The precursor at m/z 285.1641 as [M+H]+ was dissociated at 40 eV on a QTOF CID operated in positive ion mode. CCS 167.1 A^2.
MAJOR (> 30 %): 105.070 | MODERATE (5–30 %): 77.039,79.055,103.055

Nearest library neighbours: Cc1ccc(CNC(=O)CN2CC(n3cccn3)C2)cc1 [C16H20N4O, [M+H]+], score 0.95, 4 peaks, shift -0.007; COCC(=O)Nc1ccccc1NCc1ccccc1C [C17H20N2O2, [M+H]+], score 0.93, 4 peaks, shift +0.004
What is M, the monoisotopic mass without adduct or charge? 284.1558
So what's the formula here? C14H24N2O2S
Product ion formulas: 105.070 C8H9+; 103.055 C8H7+; 79.055 C6H7+
Which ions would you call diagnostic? 77.039 = phenyl
functional_groups: primary amine, sulfonamide, benzene ring
Report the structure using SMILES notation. Cc1ccccc1CS(=O)(=O)NC(CN)CC(C)C
